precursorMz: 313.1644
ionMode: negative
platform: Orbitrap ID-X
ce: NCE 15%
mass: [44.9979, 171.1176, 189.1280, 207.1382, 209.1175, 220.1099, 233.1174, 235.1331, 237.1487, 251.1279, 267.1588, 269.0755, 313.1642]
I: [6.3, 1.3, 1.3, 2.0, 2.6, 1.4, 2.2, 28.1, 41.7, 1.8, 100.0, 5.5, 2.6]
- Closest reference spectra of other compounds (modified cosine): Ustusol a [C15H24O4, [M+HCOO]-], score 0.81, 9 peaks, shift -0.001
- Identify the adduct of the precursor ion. [M+HCOO]-
- Theoretical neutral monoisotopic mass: 268.1675
- Formulas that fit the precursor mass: C9H25N4O3P (-0.9 ppm), C8H21FN6O3 (+1.0 ppm), C10H25ClN4O2 (-1.5 ppm), C13H26F2OS (-3.9 ppm), C15H24O4 (-4.7 ppm); 7 CHNOPSFCl formulas within 5 ppm
- Molecular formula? C15H24O4
- Major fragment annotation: 267.1588 C15H23O4-; 237.1487 C14H21O3-; 235.1331 C14H19O3-
- Losses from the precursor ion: CH2O2 (formic acid from the adduct) to 267.1588
- State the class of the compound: Organic oxygen compounds > Organooxygen compounds > Carbonyl compounds
- Biosynthetic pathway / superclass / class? Terpenoids > Sesquiterpenoids
- SMILES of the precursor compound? CC1=CC(=O)C2C(C)(C)CC(O)CC2(C)C1(O)CO
- Which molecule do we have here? Ustusol b
- Genus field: Aspergillus
